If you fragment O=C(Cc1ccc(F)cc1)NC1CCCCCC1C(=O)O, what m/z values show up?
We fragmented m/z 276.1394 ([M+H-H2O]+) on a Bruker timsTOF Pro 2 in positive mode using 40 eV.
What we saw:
productMz=93.070, abundance=96, id=C7H9+; productMz=95.086, abundance=98, id=C7H11+; productMz=109.044, abundance=100, id=C7H6F+; productMz=123.082, abundance=70
CCS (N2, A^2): 166.9
